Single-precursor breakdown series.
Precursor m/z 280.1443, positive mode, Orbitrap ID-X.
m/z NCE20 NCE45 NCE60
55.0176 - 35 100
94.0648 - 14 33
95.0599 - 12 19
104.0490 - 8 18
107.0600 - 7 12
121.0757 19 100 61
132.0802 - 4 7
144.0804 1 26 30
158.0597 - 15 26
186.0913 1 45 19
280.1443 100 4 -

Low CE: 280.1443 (C17H18N3O+) most intense. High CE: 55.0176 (C3H3O+) most intense.
Q: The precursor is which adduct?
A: [M+H]+
Q: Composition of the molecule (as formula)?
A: C17H17N3O
Q: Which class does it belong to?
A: Indoles and derivatives / N-alkylindoles
Q: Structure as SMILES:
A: Cn1cc(C(=O)C2CCc3nc[nH]c3C2)c2ccccc21
Q: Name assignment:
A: Ramosetron
